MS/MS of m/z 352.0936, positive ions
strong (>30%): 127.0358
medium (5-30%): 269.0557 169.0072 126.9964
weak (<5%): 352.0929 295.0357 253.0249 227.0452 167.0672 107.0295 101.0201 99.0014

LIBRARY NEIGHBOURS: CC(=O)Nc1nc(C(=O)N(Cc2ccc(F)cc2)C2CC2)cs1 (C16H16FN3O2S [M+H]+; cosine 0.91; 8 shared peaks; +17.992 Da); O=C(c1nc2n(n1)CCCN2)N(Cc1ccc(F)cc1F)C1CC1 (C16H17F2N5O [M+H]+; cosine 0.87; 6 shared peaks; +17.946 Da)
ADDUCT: [M+H]+
CANDIDATE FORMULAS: C16H15F2N3O2S (+2.9 ppm), C11H10FN9O4 (+6.7 ppm), C15H23ClFNOS2 (-8.7 ppm); 105 CHNOPSFCl formulas within 10 ppm
FORMULA: C16H15F2N3O2S
SMILES: C(=O)(c1csc(NC(C)=O)n1)N(Cc1ccc(F)cc1F)C1CC1
INSTRUMENT: Bruker timsTOF Pro 2
COLLISION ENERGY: stepped 20/40/60 eV
CCS: 177.1
